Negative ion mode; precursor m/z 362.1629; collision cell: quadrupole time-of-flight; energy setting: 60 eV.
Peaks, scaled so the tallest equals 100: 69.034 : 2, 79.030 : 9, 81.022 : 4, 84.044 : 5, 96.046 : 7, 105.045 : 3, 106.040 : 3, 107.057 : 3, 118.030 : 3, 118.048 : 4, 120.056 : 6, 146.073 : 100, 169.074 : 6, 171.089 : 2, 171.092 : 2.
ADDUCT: [M-H]-
FORMULA: C20H21N5O2
SMILES: Cc1nn(C)c2ncc(C(=O)Nc3cccc(CN4CCCC4=O)c3)cc12
